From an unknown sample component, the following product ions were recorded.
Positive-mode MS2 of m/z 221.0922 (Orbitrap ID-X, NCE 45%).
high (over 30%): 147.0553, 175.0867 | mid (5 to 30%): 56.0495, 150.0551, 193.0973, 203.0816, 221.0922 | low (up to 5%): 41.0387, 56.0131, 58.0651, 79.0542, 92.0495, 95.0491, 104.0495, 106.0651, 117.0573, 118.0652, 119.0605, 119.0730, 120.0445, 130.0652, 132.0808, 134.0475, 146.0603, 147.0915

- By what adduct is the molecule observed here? [M+H]+
- Deduce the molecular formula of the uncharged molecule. C11H12N2O3
- Structure, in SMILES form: O=C(O)c1cccc(N2CCCNC2=O)c1
